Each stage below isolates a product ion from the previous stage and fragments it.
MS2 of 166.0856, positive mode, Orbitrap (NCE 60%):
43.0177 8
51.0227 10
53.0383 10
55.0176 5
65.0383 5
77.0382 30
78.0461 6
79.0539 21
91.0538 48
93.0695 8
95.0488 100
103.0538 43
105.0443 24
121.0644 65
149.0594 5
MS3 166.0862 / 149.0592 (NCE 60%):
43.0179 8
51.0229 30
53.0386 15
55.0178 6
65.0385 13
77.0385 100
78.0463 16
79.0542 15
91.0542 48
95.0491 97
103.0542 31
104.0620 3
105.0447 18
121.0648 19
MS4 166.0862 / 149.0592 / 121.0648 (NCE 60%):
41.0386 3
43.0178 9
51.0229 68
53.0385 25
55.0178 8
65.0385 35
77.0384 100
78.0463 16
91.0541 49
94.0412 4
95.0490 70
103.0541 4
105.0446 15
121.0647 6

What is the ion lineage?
C9H12NO2+, minus H3N gives C9H9O2+, minus CO gives C8H9O+
1. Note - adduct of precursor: [M+H]+
2. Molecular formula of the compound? C9H11NO2
3. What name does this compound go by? 3-(aminomethyl)-4-methylbenzoic acid
4. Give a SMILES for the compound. c1(C)ccc(C(=O)O)cc1CN
